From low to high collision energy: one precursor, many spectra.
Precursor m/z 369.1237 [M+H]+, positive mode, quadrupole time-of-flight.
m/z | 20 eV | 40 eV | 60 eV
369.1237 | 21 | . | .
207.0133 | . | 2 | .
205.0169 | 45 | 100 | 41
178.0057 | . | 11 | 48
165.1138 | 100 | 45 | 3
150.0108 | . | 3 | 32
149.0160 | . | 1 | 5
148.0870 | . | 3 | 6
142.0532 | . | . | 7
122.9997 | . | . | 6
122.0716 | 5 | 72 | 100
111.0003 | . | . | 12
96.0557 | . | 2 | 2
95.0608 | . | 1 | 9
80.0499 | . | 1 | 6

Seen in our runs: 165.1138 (C8H13N4+) tops the low-energy scan, 122.0716 (C6H8N3+) tops the high-energy scan.
FRAGMENTS: 205.0169 C10H6ClN2O+; 165.1138 C8H13N4+; 122.0716 C6H8N3+; 111.0003 C6H4Cl+
FORMULA: C18H17ClN6O
SMILES: O=C(c1c[nH]nc1-c1ccc(Cl)cc1)N1CCN(c2ncccn2)CC1
